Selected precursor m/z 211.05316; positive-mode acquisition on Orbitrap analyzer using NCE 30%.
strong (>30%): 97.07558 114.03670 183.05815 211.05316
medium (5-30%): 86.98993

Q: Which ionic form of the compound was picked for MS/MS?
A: [M+H-H2O]+
Q: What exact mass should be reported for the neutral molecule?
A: 228.0569
Q: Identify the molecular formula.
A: C9H12N2O3S
Q: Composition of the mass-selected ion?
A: C9H11N2O2S+
Q: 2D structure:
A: O=C(O)CC1SC(N2CCCC2)=NC1=O
